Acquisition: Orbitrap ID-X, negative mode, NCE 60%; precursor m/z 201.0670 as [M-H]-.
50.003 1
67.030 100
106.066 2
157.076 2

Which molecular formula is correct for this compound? C11H10N2O2. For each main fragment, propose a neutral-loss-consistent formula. 67.030 C3H3N2-. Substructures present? carboxylic acid; benzene ring; imidazole. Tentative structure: O=C(O)c1ccc(-n2ccnc2)cc1C.
